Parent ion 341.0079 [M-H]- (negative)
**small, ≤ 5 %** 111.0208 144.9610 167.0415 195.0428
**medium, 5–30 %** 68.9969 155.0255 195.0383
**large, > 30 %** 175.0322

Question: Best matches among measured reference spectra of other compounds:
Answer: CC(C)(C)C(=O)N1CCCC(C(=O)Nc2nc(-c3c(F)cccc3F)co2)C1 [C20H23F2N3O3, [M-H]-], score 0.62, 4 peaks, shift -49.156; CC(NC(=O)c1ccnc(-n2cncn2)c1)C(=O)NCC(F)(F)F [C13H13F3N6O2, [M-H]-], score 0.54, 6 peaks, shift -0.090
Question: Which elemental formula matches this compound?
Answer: C12H11Cl2F3N2O2
Question: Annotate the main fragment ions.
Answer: 144.9610 C6H3Cl2-; 68.9969 CF3-
Question: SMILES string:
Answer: CC(NC(=O)c1cccc(Cl)c1Cl)C(=O)NCC(F)(F)F
Question: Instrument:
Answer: Bruker timsTOF Pro 2
Question: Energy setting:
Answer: 40 eV
Question: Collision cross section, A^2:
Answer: 169.1
